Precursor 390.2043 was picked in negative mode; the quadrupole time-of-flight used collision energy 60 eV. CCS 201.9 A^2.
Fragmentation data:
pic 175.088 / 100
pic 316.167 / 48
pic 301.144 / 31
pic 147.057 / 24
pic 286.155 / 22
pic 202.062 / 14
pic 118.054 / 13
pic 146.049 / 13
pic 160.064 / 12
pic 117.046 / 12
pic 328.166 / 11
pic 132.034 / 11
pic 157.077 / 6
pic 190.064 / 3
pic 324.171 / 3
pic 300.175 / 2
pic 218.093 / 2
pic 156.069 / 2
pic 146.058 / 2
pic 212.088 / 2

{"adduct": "[M+HCOO]-", "formula": "C19H27N3O3", "name": "1-methyl-4-oxo-N-{[2-(propan-2-yl)oxolan-3-yl]methyl}-2,3,4,5-tetrahydro-1H-1,5-benzodiazepine-7-carboxamide", "smiles": "CC(C)C1OCCC1CNC(=O)c1ccc2c(c1)NC(=O)CCN2C"}
